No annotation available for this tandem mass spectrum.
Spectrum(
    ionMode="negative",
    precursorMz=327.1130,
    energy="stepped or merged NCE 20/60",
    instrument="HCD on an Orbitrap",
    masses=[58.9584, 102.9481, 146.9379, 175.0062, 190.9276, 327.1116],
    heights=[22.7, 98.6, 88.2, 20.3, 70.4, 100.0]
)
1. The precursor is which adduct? [M-H]-
2. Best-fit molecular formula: C16H17ClN6
3. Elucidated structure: Cn1ncc2c(Nc3cccc(Cl)c3)nc(N3CCCC3)nc21
